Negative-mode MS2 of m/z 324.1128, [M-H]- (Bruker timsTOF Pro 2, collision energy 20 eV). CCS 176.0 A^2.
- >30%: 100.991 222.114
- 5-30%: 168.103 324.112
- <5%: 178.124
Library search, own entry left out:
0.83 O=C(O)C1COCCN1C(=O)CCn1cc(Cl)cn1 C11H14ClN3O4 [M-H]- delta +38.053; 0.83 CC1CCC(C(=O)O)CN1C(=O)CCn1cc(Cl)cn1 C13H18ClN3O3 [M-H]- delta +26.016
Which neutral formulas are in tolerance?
C12H21ClFN3O4 (-1.2 ppm), C15H20ClN3O3 (+2.3 ppm), C10H21Cl2N7O (+5.0 ppm), C12H24ClN3O3S (-8.0 ppm); 46 CHNOPSFCl formulas within 10 ppm
Molecular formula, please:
C15H20ClN3O3
Annotation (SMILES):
O=C(O)C1CC2CCCCC2N1C(=O)CCn1cc(Cl)cn1
